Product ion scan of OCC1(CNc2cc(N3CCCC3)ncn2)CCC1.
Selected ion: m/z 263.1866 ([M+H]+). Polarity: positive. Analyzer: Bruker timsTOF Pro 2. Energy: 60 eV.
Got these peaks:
Medium [5-30%]	77.0401 [C6H5+], 79.0553 [C6H7+], 81.0720 [C6H9+], 94.0665 [C6H8N+], 138.1032 [C7H12N3+], 163.0981 [C8H11N4+]
Tall [30-100%]	79.0304 [C4H3N2+], 121.0770, 123.0673 [C5H7N4+], 135.0675 [C6H7N4+], 165.1143 [C8H13N4+], 177.1145 [C9H13N4+]
CCS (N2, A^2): 165.9
